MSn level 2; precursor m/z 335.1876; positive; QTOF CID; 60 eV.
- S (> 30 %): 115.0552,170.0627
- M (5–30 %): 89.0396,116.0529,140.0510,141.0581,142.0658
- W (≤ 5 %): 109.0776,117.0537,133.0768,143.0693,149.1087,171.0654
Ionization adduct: [M+H]+
Give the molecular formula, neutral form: C20H22N4O
Putative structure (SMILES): c1(C2CCCN(C(=O)c3ccc(C4(C#N)CC4)cc3)C2)nccn1C
Common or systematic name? 1-{4-[3-(1-methyl-1H-imidazol-2-yl)piperidine-1-carbonyl]phenyl}cyclopropane-1-carbonitrile
